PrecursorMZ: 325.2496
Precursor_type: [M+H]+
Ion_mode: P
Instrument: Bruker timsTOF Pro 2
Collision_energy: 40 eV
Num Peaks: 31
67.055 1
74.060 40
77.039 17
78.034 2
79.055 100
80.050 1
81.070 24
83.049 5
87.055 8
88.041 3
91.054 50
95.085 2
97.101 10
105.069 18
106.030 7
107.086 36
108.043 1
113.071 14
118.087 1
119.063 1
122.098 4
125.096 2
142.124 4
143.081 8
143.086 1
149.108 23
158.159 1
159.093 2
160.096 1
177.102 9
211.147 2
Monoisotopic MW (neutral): 324.2413. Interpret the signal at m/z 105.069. C8H9+. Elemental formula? C18H32N2O3. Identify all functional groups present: urea. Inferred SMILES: C(=O)(NCCOC1CCCCCC1)NC1CCOC(C2CC2)C1.
